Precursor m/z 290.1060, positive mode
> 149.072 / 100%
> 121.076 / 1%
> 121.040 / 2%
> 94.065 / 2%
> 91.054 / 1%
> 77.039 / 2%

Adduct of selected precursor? [M+H]+. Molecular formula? C15H16ClN3O. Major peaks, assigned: 149.072 C8H9N2O+. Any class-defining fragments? 77.039 = phenyl. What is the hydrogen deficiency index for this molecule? 9. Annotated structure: Cc1ccc(NC(=O)c2[nH]nc3c2CCCC3)cc1Cl. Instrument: Bruker timsTOF Pro 2. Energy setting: 40 eV. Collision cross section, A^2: 169.1.
